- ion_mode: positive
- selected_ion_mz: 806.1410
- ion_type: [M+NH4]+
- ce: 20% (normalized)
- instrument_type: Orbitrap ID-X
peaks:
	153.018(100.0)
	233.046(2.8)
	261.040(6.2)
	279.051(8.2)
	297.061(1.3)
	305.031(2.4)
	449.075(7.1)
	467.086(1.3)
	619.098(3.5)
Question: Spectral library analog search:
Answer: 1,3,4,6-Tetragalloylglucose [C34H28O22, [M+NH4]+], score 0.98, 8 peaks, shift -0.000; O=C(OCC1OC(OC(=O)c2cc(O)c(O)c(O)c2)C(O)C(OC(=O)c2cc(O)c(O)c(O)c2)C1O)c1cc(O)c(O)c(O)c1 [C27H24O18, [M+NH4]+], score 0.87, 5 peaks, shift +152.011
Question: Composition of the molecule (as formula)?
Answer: C34H28O22
Question: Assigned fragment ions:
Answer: 153.018 C7H5O4+
Question: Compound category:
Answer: Tannins
Question: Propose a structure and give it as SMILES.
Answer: O=C(OCC1OC(OC(=O)c2cc(O)c(O)c(O)c2)C(OC(=O)c2cc(O)c(O)c(O)c2)C(O)C1OC(=O)c1cc(O)c(O)c(O)c1)c1cc(O)c(O)c(O)c1
Question: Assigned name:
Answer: 1,2,4,6-tetragalloylglucose
Question: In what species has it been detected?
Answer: Punica granatum, Phyllanthus niruri, Phyllanthus emblica
